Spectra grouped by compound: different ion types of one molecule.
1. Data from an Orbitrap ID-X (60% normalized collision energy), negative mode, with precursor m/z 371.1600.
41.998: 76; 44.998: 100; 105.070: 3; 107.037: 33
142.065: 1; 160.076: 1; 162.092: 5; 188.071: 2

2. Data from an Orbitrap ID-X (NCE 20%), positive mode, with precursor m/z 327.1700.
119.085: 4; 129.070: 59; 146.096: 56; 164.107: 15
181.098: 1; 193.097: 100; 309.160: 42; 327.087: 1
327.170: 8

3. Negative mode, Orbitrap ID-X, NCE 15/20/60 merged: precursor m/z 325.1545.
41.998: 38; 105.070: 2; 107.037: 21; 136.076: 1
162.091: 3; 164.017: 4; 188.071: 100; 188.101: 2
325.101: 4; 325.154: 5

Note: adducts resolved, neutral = 326.1618 from 371.1600 as [M+HCOO]-; 326.1627 from 327.1700 as [M+H]+; 326.1618 from 325.1545 as [M-H]-.
{"formula": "C19H22N2O3", "fragments": "from the [M+H]+ precursor, 309.160 C19H21N2O2+, 193.097 C10H13N2O2+, 164.107 C10H14NO+, 146.096 C10H12N+, 129.070 C10H9+", "smiles": "CCOc1ccc(NC(=O)NCC2(O)Cc3ccccc3C2)cc1"}
